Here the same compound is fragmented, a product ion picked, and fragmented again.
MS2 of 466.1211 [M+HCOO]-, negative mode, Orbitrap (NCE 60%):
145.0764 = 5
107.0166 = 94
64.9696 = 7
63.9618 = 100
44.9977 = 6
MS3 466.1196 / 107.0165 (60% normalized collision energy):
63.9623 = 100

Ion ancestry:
C21H25ClN3O5S-, minus C18H18ClN3O3 gives C3H7O2S-
Question: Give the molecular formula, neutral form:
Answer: C20H24ClN3O3S
Question: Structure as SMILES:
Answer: c12cc(NC(=O)NCc3ccc(Cl)cc3)ccc1N(S(=O)(=O)CCC)CCC2
